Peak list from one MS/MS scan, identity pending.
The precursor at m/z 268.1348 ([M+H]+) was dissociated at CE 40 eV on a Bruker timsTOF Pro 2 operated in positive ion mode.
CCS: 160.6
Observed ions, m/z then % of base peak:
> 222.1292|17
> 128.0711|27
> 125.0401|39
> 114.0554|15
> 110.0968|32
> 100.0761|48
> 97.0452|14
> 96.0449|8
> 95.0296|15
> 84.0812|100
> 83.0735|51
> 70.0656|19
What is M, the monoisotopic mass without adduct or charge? 267.1271. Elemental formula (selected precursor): C14H19FNO3+. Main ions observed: 222.1292 C13H17FNO+, 128.0711 C6H10NO2+, 125.0401 C7H6FO+, 110.0968 C7H12N+, 100.0761 C5H10NO+, 84.0812 C5H10N+, 83.0735 C5H9N+, 70.0656 C4H8N+. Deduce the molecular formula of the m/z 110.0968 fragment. C7H12N+. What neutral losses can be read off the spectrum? CH2O2 (formic acid (or H2O + CO)) to 222.1292. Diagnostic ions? 70.0656 = pyrrolinium (proline/pyrrolidine immonium). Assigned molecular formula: C14H18FNO3. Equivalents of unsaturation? 6. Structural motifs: carboxylic acid, tertiary amine, benzene ring, pyrrolidine, aryl fluoride. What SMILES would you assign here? O=C(O)C1CCCN1CCCOc1ccc(F)cc1.
